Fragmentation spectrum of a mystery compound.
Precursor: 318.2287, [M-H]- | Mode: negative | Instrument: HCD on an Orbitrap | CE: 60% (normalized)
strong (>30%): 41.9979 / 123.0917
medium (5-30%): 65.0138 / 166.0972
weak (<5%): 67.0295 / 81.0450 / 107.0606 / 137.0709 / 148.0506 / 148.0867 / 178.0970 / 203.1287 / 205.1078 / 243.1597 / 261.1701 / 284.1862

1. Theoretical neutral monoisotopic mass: 319.2372
2. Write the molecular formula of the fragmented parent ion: C17H28N5O-
3. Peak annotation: 243.1597 C14H19N4-; 166.0972 C8H12N3O-; 123.0917 C7H11N2-; 65.0138 C3HN2-; 41.9979 CNO-
4. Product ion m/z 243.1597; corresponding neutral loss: C3H9NO
5. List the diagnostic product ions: 41.9979 = cyanate
6. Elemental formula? C17H29N5O
7. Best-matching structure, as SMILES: CC1(C)CC(=NNC(=O)c2cc(C(C)(C)C)[nH]n2)CC(C)(C)N1
8. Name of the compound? 3-tert-butyl-N'-(2,2,6,6-tetramethyl-4-piperidinylidene)-1H-pyrazole-5-carbohydrazide
